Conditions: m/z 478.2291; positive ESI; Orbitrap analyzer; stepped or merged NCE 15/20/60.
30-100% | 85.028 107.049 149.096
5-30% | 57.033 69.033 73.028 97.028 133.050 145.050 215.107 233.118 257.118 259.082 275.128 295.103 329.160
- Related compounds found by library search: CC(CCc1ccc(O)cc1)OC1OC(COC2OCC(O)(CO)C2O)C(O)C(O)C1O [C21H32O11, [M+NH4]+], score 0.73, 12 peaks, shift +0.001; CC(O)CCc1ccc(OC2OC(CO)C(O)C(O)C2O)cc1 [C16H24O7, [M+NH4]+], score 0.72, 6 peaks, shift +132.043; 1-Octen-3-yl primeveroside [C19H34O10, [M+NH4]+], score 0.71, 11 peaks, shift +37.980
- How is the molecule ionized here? [M+NH4]+
- What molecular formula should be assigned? C21H32O11
- Exercise: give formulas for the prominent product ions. 329.160 C16H25O7+, 275.128 C16H19O4+, 149.096 C10H13O+, 107.049 C7H7O+, 85.028 C4H5O2+
- Neutral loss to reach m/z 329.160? C5H11NO4
- Compute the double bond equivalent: 6
- Ontology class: Fatty Acyls / Fatty acyl glycosides
- Biosynthetic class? Shikimates and Phenylpropanoids > Phenylethanoids (C6-C2) > Phenylethanoids
- Substructures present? phenol; alcohol; glycoside; benzene ring
- Compound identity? 6''-Arabinosylrhododendrin
- Structural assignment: CC(CCc1ccc(O)cc1)OC1OC(COC2OC(CO)C(O)C2O)C(O)C(O)C1O
